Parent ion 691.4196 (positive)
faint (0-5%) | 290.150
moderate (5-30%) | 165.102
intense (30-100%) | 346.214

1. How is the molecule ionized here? [2M+H]+
2. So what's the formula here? C19H27N3O3
3. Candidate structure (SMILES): CCOc1ccc(OCC)c(NC(=O)c2cnn(C(C)(C)C)c2C)c1
4. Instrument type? Bruker timsTOF Pro 2
5. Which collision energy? 20 eV
6. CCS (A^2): 270.0
